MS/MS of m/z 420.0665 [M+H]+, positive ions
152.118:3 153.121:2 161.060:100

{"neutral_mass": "419.0594", "formula": "C20H18ClNO5S", "name": "1-(4-chlorobenzenesulfonyl)-N-[(7-methoxy-1-benzofuran-2-yl)methyl]cyclopropane-1-carboxamide", "smiles": "COc1cccc2cc(CNC(=O)C3(S(=O)(=O)c4ccc(Cl)cc4)CC3)oc12", "instrument": "Orbitrap ID-X", "collision_energy": "NCE 15%"}
